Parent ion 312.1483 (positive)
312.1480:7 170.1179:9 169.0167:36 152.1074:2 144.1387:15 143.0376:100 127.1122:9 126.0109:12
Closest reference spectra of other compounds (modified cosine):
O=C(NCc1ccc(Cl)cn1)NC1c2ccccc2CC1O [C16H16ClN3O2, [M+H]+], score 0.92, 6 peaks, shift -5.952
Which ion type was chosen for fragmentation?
[M+H]+
Monoisotopic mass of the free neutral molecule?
311.1401
Anyone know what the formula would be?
C15H22ClN3O2
Assigned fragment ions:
170.1179 C9H16NO2+; 169.0167 C7H6ClN2O+; 144.1387 C8H18NO+; 143.0376 C6H8ClN2+; 126.0109 C6H5ClN+
Output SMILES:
O=C(NCCCC1CCCCO1)NCc1ccc(Cl)cn1
Which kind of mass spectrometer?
Bruker timsTOF Pro 2
Collision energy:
20 eV
Collision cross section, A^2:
173.1
